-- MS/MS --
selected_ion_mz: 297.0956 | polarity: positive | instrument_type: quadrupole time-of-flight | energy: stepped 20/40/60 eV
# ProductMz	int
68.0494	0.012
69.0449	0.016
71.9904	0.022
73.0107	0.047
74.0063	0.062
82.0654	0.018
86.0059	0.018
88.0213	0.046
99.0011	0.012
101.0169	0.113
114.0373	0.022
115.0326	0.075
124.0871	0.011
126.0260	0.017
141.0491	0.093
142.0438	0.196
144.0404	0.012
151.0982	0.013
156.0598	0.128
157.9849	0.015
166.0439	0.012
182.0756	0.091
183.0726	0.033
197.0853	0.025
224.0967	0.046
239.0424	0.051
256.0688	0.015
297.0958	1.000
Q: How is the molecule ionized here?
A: [M+H]+
Q: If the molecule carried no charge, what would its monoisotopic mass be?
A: 296.0878
Q: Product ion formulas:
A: 182.0756 C8H12N3S+; 156.0598 C6H10N3S+; 142.0438 C5H8N3S+; 141.0491 C6H9N2S+; 101.0169 C3H5N2S+
Q: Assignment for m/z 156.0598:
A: C6H10N3S+
Q: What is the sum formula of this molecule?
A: C11H16N6S2
Q: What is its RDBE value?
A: 7
Q: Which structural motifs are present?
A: aniline nitrogen, piperazine
Q: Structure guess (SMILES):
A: s1nc(C)nc1N1CCN(c2nc(C)ns2)C(C)C1
